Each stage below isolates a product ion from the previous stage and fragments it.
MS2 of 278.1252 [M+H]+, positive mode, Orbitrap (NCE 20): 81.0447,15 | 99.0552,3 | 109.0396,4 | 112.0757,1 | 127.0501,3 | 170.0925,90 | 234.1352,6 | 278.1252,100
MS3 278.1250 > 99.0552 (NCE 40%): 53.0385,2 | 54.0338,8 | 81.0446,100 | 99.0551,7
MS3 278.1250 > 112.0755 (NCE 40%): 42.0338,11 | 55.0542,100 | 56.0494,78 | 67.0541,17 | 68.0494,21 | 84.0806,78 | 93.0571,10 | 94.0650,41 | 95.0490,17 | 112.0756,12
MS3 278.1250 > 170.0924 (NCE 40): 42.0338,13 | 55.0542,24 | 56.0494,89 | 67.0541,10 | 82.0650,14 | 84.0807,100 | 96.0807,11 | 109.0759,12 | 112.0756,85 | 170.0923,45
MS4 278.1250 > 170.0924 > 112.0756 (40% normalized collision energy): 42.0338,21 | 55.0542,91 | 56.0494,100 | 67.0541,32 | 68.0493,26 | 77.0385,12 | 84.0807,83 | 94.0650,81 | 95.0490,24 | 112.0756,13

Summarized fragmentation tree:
C12H16N5O3+ -(C8H9N3O2)-> C4H7N2O+
C12H16N5O3+ -(C6H6N4O2)-> C6H10NO+
C12H16N5O3+ -(C5H4N2O)-> C7H12N3O2+ -(CH2N2O)-> C6H10NO+
Assigned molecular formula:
C12H15N5O3
SMILES:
c1cn[nH]c1CC(=O)N1CCC(c2n[nH]c(=O)o2)CC1
